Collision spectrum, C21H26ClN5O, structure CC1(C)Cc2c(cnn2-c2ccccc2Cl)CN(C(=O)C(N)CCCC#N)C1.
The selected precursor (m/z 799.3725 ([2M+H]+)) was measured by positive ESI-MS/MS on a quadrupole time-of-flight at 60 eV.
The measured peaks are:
+++ (>30%)	205.053 [C11H10ClN2+], 276.126 [C15H19ClN3+], 400.190 [C21H27ClN5O+]
++ (5-30%)	97.077 [C5H9N2+], 170.086
